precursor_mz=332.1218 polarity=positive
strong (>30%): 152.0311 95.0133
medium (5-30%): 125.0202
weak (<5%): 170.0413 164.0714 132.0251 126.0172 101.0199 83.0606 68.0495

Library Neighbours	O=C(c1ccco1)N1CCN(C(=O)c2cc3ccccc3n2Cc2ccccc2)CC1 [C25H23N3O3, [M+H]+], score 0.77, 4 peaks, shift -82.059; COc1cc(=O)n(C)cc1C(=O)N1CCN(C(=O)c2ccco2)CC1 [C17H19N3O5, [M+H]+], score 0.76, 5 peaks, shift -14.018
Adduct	[M+H]+
Candidate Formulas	C10H22ClN3O7 (-0.3 ppm), C11H23ClFN3O3S (+3.8 ppm), C10H18N7O4P (-3.8 ppm), C17H15F2N3O2 (+3.9 ppm); 59 CHNOPSFCl formulas within 10 ppm
Formula	C17H15F2N3O2
Fragments	152.0311 C8H4F2N+, 125.0202 C7H3F2+, 95.0133 C5H3O2+
Groups	amide, tertiary amine, nitrile, benzene ring, piperazine, furan, aryl fluoride
Smiles	N#Cc1cc(CN2CCN(C(=O)c3ccco3)CC2)c(F)cc1F
Instrument	Bruker timsTOF Pro 2
Collision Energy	60 eV
